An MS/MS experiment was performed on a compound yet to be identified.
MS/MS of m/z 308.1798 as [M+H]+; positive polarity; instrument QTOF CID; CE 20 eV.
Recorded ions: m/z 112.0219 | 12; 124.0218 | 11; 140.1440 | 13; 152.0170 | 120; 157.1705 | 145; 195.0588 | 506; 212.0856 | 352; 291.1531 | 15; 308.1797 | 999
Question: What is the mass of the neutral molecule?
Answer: 307.1718
Question: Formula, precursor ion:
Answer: C16H26N3OS+
Question: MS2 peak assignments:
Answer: 212.0856 C9H14N3OS+; 195.0588 C9H11N2OS+; 157.1705 C9H21N2+; 152.0170 C7H6NOS+
Question: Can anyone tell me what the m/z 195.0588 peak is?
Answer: C9H11N2OS+
Question: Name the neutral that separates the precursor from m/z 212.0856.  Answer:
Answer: C7H12
Question: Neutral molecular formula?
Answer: C16H25N3OS
Question: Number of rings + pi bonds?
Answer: 6
Question: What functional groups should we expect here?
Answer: amide; secondary amine; thioether; pyridine
Question: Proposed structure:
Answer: C1CCCC(NCCNC(=O)CSc2ccncc2)CC1
